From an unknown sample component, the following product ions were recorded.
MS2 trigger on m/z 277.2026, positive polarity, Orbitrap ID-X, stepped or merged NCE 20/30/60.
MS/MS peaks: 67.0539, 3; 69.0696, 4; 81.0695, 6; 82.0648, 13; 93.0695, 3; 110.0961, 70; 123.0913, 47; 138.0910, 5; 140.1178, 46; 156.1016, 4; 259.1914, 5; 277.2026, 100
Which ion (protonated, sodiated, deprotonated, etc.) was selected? [M+H]+. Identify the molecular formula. C15H24N4O. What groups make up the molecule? amide; secondary amine; pyrrolidine; pyrazole. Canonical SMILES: C1CC2NCCC2(C(=O)NCCc2cc(C)n(C)n2)C1.
